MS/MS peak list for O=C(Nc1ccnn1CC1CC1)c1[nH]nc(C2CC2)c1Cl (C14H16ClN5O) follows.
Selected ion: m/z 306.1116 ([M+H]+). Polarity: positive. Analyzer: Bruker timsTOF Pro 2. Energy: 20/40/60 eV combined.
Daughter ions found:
strong (>30%): 77.0387 169.0170 [C7H6ClN2O+] 234.0547 [C10H9ClN5+] 252.0654 [C10H11ClN5O+] 306.1118 [C14H17ClN5O+]
medium (5-30%): 84.0557 [C3H6N3+] 138.1030 [C7H12N3+] 164.0827 [C8H10N3O+]
CCS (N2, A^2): 174.7
